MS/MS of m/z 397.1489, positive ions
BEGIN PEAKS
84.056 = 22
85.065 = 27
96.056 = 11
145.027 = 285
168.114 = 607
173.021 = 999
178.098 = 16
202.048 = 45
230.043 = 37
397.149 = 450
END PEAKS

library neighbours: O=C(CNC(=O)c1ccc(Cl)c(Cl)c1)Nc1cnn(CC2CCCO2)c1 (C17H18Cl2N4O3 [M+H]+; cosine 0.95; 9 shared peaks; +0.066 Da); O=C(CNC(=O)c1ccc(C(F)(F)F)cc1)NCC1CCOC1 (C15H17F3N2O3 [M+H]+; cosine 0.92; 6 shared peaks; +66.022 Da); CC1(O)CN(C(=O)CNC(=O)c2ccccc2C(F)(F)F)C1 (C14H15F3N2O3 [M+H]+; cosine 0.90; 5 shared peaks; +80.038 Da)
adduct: [M+H]+
candidate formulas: C18H19F3N4O3 (+1.8 ppm), C18H25ClN4O2S (+7.4 ppm), C11H27Cl2FN6O4 (-9.8 ppm); 145 CHNOPSFCl formulas within 10 ppm
formula: C18H19F3N4O3
fragments: 230.043 C10H7F3NO2+; 202.048 C9H7F3NO+; 173.021 C8H4F3O+; 168.114 C8H14N3O+; 145.027 C7H4F3+
smiles: O=C(CNC(=O)c1ccccc1C(F)(F)F)Nc1cnn(CC2CCCO2)c1
instrument: Bruker timsTOF Pro 2
collision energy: stepped 20/40/60 eV
ccs: 191.8
